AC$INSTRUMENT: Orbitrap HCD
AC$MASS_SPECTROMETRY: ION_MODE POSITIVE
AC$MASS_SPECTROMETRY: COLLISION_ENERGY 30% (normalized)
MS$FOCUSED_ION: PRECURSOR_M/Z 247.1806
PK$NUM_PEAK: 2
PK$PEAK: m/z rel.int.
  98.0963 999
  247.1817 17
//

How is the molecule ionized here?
[M+H]+
neutral_monoisotopic_mass:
246.1732
What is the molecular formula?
C15H22N2O
Any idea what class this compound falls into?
Piperidinecarboxylic acids and derivatives
Detected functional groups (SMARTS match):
amide, tertiary amine, benzene ring, piperidine
Compound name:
mepivacaine
Tentative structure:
Cc1cccc(C)c1NC(=O)C1CCCCN1C
